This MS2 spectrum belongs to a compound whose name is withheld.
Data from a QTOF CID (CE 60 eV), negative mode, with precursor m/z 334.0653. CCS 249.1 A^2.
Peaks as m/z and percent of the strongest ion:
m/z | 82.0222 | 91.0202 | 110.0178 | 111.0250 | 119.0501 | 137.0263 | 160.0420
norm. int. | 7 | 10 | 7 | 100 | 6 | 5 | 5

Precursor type [M-H]-; M(neutral) = 334.0653 + 1.0073 = 335.0726 Da.
Of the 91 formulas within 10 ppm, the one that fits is C17H15ClFNO3 (+0.4 ppm, RDBE 10).
So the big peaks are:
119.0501 C8H7O-, loss of C9H7ClFNO2
111.0250 C6H4FO-, loss of C11H10ClNO2
82.0222 C5H3F-, loss of C12H11ClNO3
Candidate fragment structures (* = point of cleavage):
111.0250 *c1c(O)cccc1F
The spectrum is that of 2-[2-(2-chlorophenyl)morpholine-4-carbonyl]-3-fluorophenol, C17H15ClFNO3, SMILES c1(O)cccc(F)c1C(=O)N1CCOC(c2ccccc2Cl)C1.
Stereochemical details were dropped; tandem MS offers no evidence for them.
